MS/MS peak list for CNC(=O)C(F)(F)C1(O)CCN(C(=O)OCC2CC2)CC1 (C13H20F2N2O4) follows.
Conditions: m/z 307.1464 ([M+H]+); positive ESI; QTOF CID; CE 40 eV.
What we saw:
Dominant (above 30% of base peak): 162.0733; 105.0520; 140.0515; 132.0624
Intermediate (5-30%): 142.0675; 123.0240; 112.0565; 100.0563; 82.0657; 209.1096; 191.0998; 154.0665; 121.0766; 160.0562; 120.0447; 148.0580; 97.0442; 178.0686; 126.0710; 134.0607
CCS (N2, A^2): 167.9
